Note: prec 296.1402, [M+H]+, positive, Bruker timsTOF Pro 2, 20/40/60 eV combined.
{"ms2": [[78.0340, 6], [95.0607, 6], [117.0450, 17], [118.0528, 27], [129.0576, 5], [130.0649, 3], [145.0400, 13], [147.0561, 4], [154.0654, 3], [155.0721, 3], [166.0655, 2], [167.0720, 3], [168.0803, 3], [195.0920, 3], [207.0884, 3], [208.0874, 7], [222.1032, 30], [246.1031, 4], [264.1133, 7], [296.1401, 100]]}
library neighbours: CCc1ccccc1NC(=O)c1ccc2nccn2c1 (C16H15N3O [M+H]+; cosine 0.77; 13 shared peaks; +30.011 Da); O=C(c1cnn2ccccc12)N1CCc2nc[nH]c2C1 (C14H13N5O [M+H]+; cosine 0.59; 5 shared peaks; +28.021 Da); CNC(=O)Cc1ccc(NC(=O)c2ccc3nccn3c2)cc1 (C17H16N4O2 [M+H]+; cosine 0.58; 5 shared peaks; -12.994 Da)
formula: C17H17N3O2
rdbe: 11
smiles: COCCc1ccccc1NC(=O)c1ccc2nccn2c1
name: N-[2-(2-methoxyethyl)phenyl]imidazo[1,2-a]pyridine-6-carboxamide
